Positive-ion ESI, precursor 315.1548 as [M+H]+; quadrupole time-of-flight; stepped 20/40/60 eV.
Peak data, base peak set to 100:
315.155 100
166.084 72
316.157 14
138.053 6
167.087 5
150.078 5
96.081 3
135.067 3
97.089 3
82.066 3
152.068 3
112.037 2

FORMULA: C13H17F3N6
GROUPS: tertiary amine, aniline nitrogen, piperidine, trifluoromethyl
NAME: 1-methyl-N-{3-methyl-[1,2,4]triazolo[4,3-b]pyridazin-6-yl}-6-(trifluoromethyl)piperidin-3-amine
SMILES: Cc1nnc2ccc(NC3CCC(C(F)(F)F)N(C)C3)nn12
